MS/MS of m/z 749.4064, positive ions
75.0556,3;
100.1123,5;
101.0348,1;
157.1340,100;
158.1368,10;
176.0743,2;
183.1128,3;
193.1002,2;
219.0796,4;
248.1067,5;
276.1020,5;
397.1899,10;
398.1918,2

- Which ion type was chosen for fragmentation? [2M+H]+
- Neutral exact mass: 374.1988
- State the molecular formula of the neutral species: C16H30N4O4S
- Which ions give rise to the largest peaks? 157.1340 C8H17N2O+, 100.1123 C6H14N+
- Translate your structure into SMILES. C(=O)(CNC(=O)NCC1CCN(S(C)(=O)=O)CC1)NC1CCCCC1
- Instrument: Bruker timsTOF Pro 2
- Energy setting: 60 eV
- Collision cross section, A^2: 269.3
